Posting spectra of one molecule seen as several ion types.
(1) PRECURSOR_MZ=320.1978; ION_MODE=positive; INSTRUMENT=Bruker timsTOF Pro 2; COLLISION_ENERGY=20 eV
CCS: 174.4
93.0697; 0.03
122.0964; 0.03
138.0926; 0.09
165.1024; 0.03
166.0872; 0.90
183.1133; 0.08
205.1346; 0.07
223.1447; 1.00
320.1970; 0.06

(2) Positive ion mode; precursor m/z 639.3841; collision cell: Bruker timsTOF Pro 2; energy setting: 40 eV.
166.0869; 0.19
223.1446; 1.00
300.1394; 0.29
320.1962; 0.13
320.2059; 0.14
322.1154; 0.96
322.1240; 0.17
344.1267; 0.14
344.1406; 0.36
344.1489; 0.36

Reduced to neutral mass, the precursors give 319.1905 from 320.1978 as [M+H]+; 319.1884 from 639.3841 as [2M+H]+.
- What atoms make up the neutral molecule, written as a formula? C17H25N3O3
- Main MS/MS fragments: from the [2M+H]+ precursor, 320.1962 C17H26N3O3+, 223.1446 C12H19N2O2+, 166.0869 C9H12NO2+
- Translate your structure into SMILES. CCC(NC(=O)N1CC2CC3CC2C1C3O)c1c(C)noc1C
